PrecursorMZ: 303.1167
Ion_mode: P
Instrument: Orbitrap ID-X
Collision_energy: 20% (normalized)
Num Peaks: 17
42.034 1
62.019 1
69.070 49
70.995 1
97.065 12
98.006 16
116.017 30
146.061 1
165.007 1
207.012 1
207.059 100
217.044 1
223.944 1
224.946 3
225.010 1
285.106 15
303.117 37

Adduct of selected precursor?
[M+H]+
Monoisotopic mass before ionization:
302.1089
Assign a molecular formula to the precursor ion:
C16H19N2O2S+
What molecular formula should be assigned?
C16H18N2O2S
Identify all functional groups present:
amide; benzene ring; thiazole
Which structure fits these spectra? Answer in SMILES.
O=C(Nc1cccc(OCc2cscn2)c1)C1CCCC1
